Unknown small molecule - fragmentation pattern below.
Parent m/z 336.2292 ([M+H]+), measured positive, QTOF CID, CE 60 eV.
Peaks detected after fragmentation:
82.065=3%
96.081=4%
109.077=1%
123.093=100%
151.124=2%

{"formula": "C18H29N3O3", "smiles": "Cc1nn(C)c(C)c1CC(C)C(=O)N1CCCC(CCC(=O)O)C1"}
